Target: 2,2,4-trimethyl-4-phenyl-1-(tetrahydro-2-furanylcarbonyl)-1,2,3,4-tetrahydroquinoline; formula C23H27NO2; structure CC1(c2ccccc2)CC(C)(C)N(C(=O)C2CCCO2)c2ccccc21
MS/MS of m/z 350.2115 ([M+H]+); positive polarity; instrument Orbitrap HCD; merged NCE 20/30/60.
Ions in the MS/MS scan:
# above 30% of base peak
71.0490 252.1749 294.1493 350.2113
# 5-30%
43.0541 118.0648 196.1121 276.1388
